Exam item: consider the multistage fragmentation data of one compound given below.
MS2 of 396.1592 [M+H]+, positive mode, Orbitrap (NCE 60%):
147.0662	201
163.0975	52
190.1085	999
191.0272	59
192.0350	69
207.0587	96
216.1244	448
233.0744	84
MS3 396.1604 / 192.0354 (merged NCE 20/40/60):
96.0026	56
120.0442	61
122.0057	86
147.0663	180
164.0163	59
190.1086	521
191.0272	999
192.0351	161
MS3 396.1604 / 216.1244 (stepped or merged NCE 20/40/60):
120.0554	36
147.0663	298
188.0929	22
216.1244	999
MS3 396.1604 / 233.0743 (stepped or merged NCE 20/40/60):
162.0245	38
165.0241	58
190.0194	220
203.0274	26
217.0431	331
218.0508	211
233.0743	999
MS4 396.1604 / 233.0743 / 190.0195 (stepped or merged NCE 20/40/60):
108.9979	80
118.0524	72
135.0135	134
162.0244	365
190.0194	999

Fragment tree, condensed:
C19H22N7OS+, minus C10H14N5 gives C9H8N2OS+
C19H22N7OS+, minus C8H8N2OS gives C11H14N5+
C19H22N7OS+, minus C7H9N5 gives C12H13N2OS+, minus C3H7 gives C9H6N2OS+
formula: C19H21N7OS
smiles: COc1cccc2sc(N3CCN(c4nc(C)nc5c4cnn5C)CC3)nc12
